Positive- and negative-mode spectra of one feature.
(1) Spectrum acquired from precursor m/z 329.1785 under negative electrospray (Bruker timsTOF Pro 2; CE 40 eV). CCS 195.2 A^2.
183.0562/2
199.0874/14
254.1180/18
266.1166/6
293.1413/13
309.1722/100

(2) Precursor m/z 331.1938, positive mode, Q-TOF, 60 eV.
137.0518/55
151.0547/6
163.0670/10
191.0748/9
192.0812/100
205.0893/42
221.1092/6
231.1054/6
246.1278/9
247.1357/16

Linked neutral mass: 330.1858 from 329.1785 as [M-H]-, 330.1865 from 331.1938 as [M+H]+
FORMULA: C18H23FN4O
FRAGMENTS: from the [M+H]+ precursor, 247.1357 C13H16FN4+, 231.1054 C12H12FN4+, 205.0893 C10H10FN4+, 191.0748 C9H8FN4+
NAME: N-(2-fluoro-5-{5H,6H,7H,8H,9H-[1,2,4]triazolo[4,3-a]azepin-3-yl}phenyl)-3-methylbutanamide
SMILES: CC(C)CC(=O)Nc1cc(-c2nnc3n2CCCCC3)ccc1F
